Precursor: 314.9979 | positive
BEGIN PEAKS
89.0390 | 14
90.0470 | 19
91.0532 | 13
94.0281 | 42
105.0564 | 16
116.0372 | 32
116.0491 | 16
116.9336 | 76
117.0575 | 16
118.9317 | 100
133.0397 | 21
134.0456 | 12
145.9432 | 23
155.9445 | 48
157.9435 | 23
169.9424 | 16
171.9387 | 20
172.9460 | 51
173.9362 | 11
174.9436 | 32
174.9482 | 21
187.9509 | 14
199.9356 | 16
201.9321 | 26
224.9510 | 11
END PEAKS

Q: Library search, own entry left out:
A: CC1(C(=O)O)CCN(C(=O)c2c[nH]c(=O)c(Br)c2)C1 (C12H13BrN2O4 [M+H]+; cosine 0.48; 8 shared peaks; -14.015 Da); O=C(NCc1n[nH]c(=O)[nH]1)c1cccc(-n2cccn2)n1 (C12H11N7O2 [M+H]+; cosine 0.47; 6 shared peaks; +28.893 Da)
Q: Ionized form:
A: [M+H]+
Q: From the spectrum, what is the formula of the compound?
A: C11H11BrN2O4
Q: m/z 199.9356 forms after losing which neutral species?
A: C5H9NO2
Q: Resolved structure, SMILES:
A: O=C(O)CN(C(=O)c1c[nH]c(=O)c(Br)c1)C1CC1
Q: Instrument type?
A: Bruker timsTOF Pro 2
Q: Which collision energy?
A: 60 eV
Q: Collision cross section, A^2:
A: 160.3
